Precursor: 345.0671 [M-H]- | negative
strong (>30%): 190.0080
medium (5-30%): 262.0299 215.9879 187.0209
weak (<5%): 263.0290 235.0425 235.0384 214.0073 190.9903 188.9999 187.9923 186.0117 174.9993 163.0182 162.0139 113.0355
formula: C15H14N4O4S
fragments: 262.0299 C11H8N3O3S-; 215.9879 C9H2N3O2S-; 214.0073 C10H4N3OS-; 190.0080 C8H4N3OS-; 113.0355 C4H5N2O2-
smiles: CCOC(=O)Nc1nc2ccc(NC(=O)c3cc(C)no3)cc2s1
name: ethyl N-[6-(3-methyl-1,2-oxazole-5-amido)-1,3-benzothiazol-2-yl]carbamate
instrument: Bruker timsTOF Pro 2
collision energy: 40 eV
ccs: 188.5
